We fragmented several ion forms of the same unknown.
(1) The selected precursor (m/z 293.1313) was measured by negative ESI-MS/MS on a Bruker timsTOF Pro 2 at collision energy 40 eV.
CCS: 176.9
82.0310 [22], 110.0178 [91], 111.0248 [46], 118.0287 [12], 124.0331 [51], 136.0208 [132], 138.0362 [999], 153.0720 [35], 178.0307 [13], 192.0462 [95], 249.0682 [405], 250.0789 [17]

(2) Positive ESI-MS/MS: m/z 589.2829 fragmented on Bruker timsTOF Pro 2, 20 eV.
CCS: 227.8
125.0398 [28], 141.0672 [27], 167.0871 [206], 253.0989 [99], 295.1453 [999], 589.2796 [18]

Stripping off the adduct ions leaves 294.1386 from 293.1313 as [M-H]-; 294.1378 from 589.2829 as [2M+H]+.
1. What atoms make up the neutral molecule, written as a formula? C15H19FN2O3
2. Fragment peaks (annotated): from the [M-H]- precursor, 249.0682 C12H10FN2O3-, 192.0462 C10H7FNO2-, 138.0362 C7H5FNO-, 136.0208 C7H3FNO-, 110.0178 C6H3FO-
3. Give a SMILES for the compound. CC(C)Oc1ccc(CNC(=O)C2CCC(=O)N2)cc1F
